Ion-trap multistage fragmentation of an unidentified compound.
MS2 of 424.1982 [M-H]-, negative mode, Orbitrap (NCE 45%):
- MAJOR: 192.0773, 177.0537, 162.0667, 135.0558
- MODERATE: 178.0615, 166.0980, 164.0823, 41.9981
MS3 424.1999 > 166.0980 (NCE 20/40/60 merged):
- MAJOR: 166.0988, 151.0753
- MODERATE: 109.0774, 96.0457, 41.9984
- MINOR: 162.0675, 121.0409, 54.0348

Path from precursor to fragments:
C22H26N5O4- -(C14H14N2O3)-> C8H12N3O-
- Deduce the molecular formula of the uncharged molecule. C22H27N5O4
- Elucidated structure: Cn1c(=O)c2cc(C(=O)Nc3ccc(CCN4CCOCC4)cc3)n(C)c2n(C)c1=O
